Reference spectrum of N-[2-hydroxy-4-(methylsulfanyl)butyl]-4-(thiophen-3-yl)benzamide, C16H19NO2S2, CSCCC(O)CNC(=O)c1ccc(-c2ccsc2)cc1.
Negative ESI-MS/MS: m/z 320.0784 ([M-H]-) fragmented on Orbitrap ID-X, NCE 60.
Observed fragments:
41.9980 , 11 CNO-
44.9977 , 3
46.9955 , 100 CH3S-
84.0085 , 4 C3H2NO2-
159.0264 , 85 C10H7S-
187.0212 , 6 C11H7OS-
203.0162 , 3 C11H7O2S-
214.0324 , 4 C12H8NOS-
